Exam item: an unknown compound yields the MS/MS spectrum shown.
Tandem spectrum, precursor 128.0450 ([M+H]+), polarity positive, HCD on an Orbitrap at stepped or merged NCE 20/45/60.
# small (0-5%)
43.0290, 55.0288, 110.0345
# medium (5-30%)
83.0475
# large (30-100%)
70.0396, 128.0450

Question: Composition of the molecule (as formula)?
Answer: C4H5N3O2
Question: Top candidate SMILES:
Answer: O=C(O)Cn1cnnc1
